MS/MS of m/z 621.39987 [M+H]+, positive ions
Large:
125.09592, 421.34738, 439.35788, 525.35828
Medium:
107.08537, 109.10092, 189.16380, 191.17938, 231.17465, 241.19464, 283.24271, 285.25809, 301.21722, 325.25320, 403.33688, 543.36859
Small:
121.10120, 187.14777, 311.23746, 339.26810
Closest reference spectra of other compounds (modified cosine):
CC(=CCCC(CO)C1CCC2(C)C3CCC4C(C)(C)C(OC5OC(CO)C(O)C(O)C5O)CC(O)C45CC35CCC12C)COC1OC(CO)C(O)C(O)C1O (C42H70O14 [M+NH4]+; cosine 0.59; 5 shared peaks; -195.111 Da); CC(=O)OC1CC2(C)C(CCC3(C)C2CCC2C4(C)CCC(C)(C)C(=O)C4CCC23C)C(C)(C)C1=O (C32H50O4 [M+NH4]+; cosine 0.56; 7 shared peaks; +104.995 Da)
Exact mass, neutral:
620.3924
Formulas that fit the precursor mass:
C35H56O9 (+0.3 ppm), C32H48F4N8 (-2.0 ppm), C30H55F6N2O2P (+3.3 ppm), C31H57F5O4S (+4.5 ppm); 133 CHNOPSFCl formulas within 5 ppm
Molecular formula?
C35H56O9
Write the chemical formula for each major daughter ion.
439.35788 C30H47O2+; 421.34738 C30H45O+; 125.09592 C8H13O+
Structure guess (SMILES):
C=C(C)C(O)CCC(C)(O)C1(O)CCC2(C)C1C(OC(C)=O)CC1C3(C)CCC(OC(=O)CC(=O)O)C(C)(C)C3CCC12C
Organisms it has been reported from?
Betula pendula
Instrument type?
Orbitrap ID-X
Which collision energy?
15% (normalized)
